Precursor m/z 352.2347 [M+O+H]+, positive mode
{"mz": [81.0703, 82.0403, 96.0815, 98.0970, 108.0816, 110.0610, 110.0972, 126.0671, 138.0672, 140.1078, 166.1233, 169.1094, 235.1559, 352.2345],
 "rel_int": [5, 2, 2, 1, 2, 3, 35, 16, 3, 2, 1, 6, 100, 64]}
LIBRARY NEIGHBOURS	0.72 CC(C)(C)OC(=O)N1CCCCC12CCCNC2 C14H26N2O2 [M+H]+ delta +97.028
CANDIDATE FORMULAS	C17H29N5O2 (+1.1 ppm), C17H37NOS2 (+2.5 ppm), C15H34N3O3P (-3.8 ppm); 11 CHNOPSFCl formulas within 10 ppm
FORMULA	C17H29N5O2
FRAGMENTS	235.1559 C12H19N4O+; 169.1094 C7H13N4O+; 138.0672 C6H8N3O+; 126.0671 C5H8N3O+; 110.0972 C7H12N+; 81.0703 C6H9+
SMILES	n1nc(CN(C)C2CCCC2N2CCC(OC)C2)n2c1COCC2
INSTRUMENT	Bruker timsTOF Pro 2
COLLISION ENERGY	stepped 20/40/60 eV
CCS	183.8
